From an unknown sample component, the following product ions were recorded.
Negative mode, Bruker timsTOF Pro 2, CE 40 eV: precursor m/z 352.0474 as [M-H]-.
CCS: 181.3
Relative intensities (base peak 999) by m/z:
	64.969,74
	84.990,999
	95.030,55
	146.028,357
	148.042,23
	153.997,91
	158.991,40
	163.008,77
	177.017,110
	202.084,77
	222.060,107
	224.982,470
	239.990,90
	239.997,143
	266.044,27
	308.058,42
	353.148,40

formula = C13H14F3NO5S
smiles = O=C(O)C1CCN(S(=O)(=O)c2cccc(OC(F)(F)F)c2)CC1
